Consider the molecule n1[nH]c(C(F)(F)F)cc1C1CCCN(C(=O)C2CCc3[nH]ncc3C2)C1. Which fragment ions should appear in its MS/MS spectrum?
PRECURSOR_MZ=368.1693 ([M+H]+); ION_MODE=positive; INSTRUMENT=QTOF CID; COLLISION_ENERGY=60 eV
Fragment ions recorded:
M/Z  Relative intensity  Annotation
77.040  133
94.067  186
121.077  1000  C7H9N2+
130.079  107
131.091  117
151.048  118  C5H6F3N2+
155.043  108
171.072  341  C8H9F2N2+
175.048  110  C7H6F3N2+
191.079  763  C8H10F3N2+
218.088  107
220.106  522  C9H13F3N3+
